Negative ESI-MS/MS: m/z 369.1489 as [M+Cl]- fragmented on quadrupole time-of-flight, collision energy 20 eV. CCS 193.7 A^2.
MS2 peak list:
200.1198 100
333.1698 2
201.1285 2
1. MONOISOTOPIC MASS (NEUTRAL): 334.1794
2. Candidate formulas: C20H22N4O (+0.4 ppm), C19H26O5 (+4.4 ppm), C13H27N4O4P (+7.5 ppm), C12H23FN6O4 (+9.0 ppm), C10H25F3N6OS (+9.7 ppm); 33 CHNOPSFCl formulas within 10 ppm
3. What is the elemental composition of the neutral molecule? C20H22N4O
4. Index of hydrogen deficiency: 12
5. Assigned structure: Cc1cccc(NC(=O)N2CCCC(c3nc4ccccc4[nH]3)C2)c1
